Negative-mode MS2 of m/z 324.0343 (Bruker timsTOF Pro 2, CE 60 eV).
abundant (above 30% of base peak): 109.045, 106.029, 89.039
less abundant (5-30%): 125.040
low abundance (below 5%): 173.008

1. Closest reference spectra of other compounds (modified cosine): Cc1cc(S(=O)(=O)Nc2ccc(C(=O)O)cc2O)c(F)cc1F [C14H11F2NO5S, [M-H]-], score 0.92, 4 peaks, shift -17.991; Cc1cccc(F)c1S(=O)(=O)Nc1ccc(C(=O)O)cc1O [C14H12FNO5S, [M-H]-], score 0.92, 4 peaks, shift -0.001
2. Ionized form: [M-H]-
3. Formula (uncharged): C14H12FNO5S
4. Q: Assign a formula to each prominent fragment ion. 109.045 C7H6F-, 106.029 C6H4NO-, 89.039 C7H5-
5. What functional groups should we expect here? carboxylic acid; phenol; aniline nitrogen; sulfonamide; benzene ring; aryl fluoride
6. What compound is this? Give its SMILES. c1(C)cc(F)cc(S(=O)(=O)Nc2ccc(C(=O)O)cc2O)c1
